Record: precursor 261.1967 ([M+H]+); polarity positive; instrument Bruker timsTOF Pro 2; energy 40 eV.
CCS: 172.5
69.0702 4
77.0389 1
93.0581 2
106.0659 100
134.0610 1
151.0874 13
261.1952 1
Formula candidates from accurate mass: C16H24N2O (+2.2 ppm), C13H25FN2O2 (-2.2 ppm), C14H29O2P (-4.2 ppm), C15H29ClO (-4.9 ppm), C9H21FN8 (+8.1 ppm)
Which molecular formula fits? C16H24N2O
Molecular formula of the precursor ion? C16H25N2O+
Fragmentation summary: 151.0874 C8H11N2O+, 106.0659 C7H8N+, 69.0702 C5H9+
Functional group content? amide, pyridine
Inferred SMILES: CC1(NC(=O)CCc2ccncc2)CCCCCC1
